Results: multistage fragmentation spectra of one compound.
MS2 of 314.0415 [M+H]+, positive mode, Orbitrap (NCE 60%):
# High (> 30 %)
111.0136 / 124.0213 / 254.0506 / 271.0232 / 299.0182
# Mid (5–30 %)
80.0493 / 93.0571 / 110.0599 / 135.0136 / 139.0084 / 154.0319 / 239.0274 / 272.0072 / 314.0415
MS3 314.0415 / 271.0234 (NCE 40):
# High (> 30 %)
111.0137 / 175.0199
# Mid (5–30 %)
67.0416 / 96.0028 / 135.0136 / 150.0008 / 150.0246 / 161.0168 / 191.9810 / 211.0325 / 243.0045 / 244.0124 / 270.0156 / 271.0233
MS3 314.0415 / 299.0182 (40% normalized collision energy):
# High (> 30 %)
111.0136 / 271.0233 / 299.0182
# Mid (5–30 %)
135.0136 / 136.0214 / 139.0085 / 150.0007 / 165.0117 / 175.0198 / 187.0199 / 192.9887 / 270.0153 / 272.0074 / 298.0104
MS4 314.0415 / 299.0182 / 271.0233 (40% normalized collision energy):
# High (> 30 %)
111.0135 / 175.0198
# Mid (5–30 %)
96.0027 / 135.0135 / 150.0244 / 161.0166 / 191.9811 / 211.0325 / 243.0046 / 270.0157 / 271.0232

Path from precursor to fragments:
C15H12N3OS2+, minus CH3 gives C14H9N3OS2+, minus CO gives C13H9N3S2+
Predicted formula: C15H11N3OS2
Structure, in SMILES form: COc1ccc2nc(Nc3nc4ccccc4s3)sc2c1
